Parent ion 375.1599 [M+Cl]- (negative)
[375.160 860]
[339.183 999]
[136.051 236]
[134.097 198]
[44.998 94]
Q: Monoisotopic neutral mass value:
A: 340.1899
Q: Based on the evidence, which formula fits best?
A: C19H24N4O2
Q: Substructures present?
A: amide; benzene ring; piperidine
Q: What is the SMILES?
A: CC(C)c1cccc(NC(=O)C2CCCN(c3cn[nH]c(=O)c3)C2)c1
Q: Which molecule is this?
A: 1-(6-OXO-1,6-DIHYDROPYRIDAZIN-4-YL)-N-[3-(PROPAN-2-YL)PHENYL]PIPERIDINE-3-CARBOXAMIDE
Q: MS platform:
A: Orbitrap ID-X
Q: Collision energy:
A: stepped or merged NCE 15/20/60
